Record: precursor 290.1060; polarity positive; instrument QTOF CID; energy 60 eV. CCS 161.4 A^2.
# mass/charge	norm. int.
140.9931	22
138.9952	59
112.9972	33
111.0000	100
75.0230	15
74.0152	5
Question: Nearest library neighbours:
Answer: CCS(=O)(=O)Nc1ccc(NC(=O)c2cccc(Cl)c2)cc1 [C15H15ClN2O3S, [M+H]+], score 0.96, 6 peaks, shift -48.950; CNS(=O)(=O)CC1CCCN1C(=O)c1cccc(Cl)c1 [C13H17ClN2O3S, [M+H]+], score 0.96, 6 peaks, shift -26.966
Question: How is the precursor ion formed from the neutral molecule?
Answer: [M+H]+
Question: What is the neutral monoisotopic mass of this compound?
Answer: 289.0982
Question: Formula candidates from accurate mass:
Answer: C15H16ClN3O (+1.8 ppm), C14H21Cl2NO (-4.5 ppm), C8H13ClFN9 (+7.2 ppm); 37 CHNOPSFCl formulas within 10 ppm
Question: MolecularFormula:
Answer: C15H16ClN3O
Question: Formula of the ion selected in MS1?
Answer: C15H17ClN3O+
Question: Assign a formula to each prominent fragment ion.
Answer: 138.9952 C7H4ClO+, 111.0000 C6H4Cl+, 75.0230 C6H3+, 74.0152 C6H2+
Question: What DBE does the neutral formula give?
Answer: 9
Question: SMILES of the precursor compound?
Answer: O=C(c1ccccc1Cl)N1CCCC(n2ccnc2)C1
